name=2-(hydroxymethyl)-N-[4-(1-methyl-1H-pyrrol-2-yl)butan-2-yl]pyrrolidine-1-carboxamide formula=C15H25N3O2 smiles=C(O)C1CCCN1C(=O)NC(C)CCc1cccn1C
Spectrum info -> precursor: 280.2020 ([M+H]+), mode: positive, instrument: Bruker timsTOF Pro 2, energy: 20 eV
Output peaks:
280.203=13;179.118=18;153.139=12;136.113=8;128.071=14;122.097=4;102.092=100;94.066=8;85.066=4;84.082=5
